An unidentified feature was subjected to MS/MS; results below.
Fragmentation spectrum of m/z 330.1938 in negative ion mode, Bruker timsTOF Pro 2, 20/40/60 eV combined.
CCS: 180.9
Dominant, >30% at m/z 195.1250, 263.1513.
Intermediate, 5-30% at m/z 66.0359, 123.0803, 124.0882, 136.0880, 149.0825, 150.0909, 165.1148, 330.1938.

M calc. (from [M-H]-): 330.1938 + 1.0073 = 331.2011 Da
Neutral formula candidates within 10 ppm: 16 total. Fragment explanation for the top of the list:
C17H25N5O2 +0.8 ppm, 100%
C12H26ClN9 +3.3 ppm, 100%
C15H30N3O3P -4.2 ppm, 100%
C16H29NO6 +4.8 ppm, 100%
C15H24F3N5 +8.1 ppm, 100%
Peak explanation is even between C17H25N5O2 and C12H26ClN9. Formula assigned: C17H25N5O2 (+0.8 ppm, RDBE 8).
Working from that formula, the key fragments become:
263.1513 C13H19N4O2-, loss of C4H5N
195.1250 C9H15N4O-, loss of C8H9NO
165.1148 C8H13N4-, loss of C9H11NO2
149.0825 C7H9N4-, loss of C10H15NO2
136.0880 C7H10N3-, loss of C10H14N2O2
124.0882 C6H10N3-, loss of C11H14N2O2
66.0359 C4H4N-, loss of C13H20N4O2
Explained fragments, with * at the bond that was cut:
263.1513 *C(C)CC(=O)N1CCOC(c2nc(CCC)n[nH]2)C1
195.1250 *N1CCOC(c2nc(CCC)n[nH]2)C1
136.0880 *CC(*)c1nc(CCC)n[nH]1
124.0882 *C(*)c1nc(CCC)n[nH]1
With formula C17H25N5O2, the structure that explains the spectrum is CCCc1n[nH]c(C2CN(C(=O)CC(C)n3cccc3)CCO2)n1.
